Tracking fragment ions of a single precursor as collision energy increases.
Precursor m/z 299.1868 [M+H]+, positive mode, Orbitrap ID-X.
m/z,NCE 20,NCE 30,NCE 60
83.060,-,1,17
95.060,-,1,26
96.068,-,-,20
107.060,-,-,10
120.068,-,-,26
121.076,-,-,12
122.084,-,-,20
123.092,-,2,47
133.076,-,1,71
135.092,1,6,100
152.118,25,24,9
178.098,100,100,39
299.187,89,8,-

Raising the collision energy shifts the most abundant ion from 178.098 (C9H12N3O+) to 135.092 (C8H11N2+).
Formula	C17H22N4O
Smiles	Cn1ccnc1C1CCN(C(=O)NCCc2ccccc2)C1
